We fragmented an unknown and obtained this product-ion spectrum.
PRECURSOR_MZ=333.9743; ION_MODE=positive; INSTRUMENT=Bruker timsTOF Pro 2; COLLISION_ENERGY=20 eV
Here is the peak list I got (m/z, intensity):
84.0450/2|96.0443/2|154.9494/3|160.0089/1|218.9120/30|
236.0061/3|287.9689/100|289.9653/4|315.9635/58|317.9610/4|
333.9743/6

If [M+H]+ is correct, the neutral compound is 333.9743 - 1.0073 = 332.9670 Da.
Allowing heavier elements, C11H12BrNO4S fits at -0.1 ppm (RDBE 6).
Sub-formulas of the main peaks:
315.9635 C11H11BrNO3S+, loss of water (H2O)
287.9689 C10H11BrNO2S+, loss of formic acid (or H2O + CO) (CH2O2)
218.9120 C6H4BrO2S+, loss of C5H9NO2
154.9494 C6H4Br+, loss of C5H9NO4S
Product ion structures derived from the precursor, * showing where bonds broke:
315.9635 *C(=O)C1CCN(S(=O)(=O)c2ccccc2Br)C1
287.9689 *C1CCN(S(=O)(=O)c2ccccc2Br)C1
218.9120 *S(=O)(=O)c1ccccc1Br
154.9494 *c1ccccc1Br
Verdict: 1-(2-bromobenzenesulfonyl)pyrrolidine-3-carboxylic acid, formula C11H12BrNO4S, SMILES c1ccc(Br)c(S(=O)(=O)N2CCC(C(=O)O)C2)c1.
